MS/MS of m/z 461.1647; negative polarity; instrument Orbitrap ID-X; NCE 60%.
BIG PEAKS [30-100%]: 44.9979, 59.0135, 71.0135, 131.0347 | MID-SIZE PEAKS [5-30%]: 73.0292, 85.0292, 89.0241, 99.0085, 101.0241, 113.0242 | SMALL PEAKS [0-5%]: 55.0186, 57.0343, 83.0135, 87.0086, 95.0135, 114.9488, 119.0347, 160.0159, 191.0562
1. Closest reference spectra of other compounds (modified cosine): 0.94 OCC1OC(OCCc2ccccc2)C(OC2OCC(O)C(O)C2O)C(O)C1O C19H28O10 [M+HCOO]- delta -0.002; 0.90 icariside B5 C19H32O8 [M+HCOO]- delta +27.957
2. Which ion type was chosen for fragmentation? [M+HCOO]-
3. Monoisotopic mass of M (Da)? 416.1682
4. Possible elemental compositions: C25H30Cl2O (-2.1 ppm), C11H23F3N10O2S (-3.2 ppm), C19H28O10 (-4.2 ppm); 76 CHNOPSFCl formulas within 5 ppm
5. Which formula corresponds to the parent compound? C19H28O10
6. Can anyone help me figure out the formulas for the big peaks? 131.0347 C5H7O4-; 101.0241 C4H5O3-; 99.0085 C4H3O3-; 89.0241 C3H5O3-; 85.0292 C4H5O2-; 71.0135 C3H3O2-; 59.0135 C2H3O2-; 44.9979 CHO2-
7. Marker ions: 113.0242 = hexuronic-acid or hexose ring fragment; 59.0135 = acetate or sugar cross-ring ion
8. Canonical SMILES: OC1COC(OCC2OC(OCCc3ccccc3)C(O)C(O)C2O)C(O)C1O
9. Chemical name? 2-Phenylethyl beta-primeveroside
